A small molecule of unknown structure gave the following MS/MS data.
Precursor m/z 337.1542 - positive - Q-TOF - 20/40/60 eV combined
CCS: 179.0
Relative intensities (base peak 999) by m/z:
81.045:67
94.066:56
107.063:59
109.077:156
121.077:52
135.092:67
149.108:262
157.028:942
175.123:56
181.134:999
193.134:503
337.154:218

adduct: [M+H]+
formula: C15H21ClN6O
smiles: CCn1cc(C2OCCCC2CNc2ncnc(N)c2Cl)cn1
